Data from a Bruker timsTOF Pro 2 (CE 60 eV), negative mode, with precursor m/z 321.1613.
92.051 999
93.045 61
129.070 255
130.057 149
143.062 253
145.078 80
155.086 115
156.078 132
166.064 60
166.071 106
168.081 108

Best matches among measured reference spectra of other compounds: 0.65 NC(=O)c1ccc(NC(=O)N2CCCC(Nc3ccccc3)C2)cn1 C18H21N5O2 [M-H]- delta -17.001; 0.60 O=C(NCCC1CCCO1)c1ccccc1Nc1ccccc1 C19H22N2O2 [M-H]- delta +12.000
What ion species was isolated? [M-H]-
Formula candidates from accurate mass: C20H22N2O2 (+1.4 ppm), C14H24F2N2O4 (-5.7 ppm), C16H28ClFO3 (-7.8 ppm); 28 CHNOPSFCl formulas within 10 ppm
Provide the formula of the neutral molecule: C20H22N2O2
Q: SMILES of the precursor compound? O=C(O)c1cccnc1CN1CC(c2ccccc2)C2(CCC2)C1
